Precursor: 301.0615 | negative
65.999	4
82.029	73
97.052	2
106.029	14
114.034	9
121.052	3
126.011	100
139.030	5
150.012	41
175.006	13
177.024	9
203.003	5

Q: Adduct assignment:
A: [M-H]-
Q: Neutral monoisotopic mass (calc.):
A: 302.0683
Q: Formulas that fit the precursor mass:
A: C13H11ClN6O (+1.6 ppm), C12H15ClF4O2 (-3.0 ppm), C13H13F3N2OS (-4.3 ppm), C15H11FN2O4 (-5.0 ppm); 64 CHNOPSFCl formulas within 10 ppm
Q: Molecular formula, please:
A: C13H11ClN6O
Q: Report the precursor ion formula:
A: C13H10ClN6O-
Q: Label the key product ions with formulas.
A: 175.006 C9H4ClN2-; 139.030 C9H3N2-
Q: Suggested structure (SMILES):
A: n1cn(C)nc1NC(=O)c1cnn(-c2ccc(Cl)cc2)c1
Q: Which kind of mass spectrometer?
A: Bruker timsTOF Pro 2
Q: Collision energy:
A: 60 eV
Q: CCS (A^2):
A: 179.6
